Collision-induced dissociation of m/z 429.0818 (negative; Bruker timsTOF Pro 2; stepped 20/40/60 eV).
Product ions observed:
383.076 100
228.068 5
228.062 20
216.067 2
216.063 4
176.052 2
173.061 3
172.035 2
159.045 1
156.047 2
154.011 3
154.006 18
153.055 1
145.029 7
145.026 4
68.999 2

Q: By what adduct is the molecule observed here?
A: [M+HCOO]-
Q: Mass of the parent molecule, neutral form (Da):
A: 384.0852
Q: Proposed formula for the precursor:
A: C19H17ClF3N2O4-
Q: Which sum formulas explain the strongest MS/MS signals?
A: 383.076 C18H15ClF3N2O2-; 154.006 C7H5ClNO-; 145.026 C7H4F3-
Q: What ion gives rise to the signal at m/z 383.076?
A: C18H15ClF3N2O2-
Q: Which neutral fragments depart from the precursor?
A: CH2O2 (formic acid from the adduct) to 383.076
Q: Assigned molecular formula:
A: C18H16ClF3N2O2
Q: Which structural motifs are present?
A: amide, benzene ring, trifluoromethyl, aryl chloride
Q: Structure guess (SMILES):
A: O=C(CCNC(=O)c1ccc(Cl)cc1)NCc1cccc(C(F)(F)F)c1
